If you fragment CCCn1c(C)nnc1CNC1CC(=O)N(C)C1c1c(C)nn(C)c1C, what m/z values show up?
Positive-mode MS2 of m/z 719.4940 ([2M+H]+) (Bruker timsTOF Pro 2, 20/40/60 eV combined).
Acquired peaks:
strong (>30%): 250.1669 360.2511
medium (5-30%): 126.1031 329.2097
weak (<5%): 138.1030 155.1294 206.1299 219.1245
Ion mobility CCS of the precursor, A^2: 266.2
